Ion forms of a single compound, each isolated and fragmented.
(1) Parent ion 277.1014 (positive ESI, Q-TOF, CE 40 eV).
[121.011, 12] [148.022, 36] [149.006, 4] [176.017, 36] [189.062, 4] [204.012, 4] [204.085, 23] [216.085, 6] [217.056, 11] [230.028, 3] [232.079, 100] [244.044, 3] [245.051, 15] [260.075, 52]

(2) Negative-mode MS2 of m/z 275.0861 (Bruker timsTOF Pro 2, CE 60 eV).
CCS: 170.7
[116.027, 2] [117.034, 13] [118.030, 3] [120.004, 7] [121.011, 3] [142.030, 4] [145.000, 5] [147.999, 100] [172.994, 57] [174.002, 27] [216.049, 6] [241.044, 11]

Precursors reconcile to 276.0941 from 277.1014 as [M+H]+, 276.0934 from 275.0861 as [M-H]-.
Which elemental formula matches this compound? C14H16N2O2S. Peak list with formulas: from the [M+H]+ precursor, 260.075 C14H14NO2S+, 232.079 C13H14NOS+, 204.085 C12H14NS+, 176.017 C9H6NOS+, 148.022 C8H6NS+. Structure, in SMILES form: CC(C)(C)c1nc(-c2ccc(O)c(C(N)=O)c2)cs1. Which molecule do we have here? 5-(2-tert-butyl-1,3-thiazol-4-yl)-2-hydroxybenzamide.
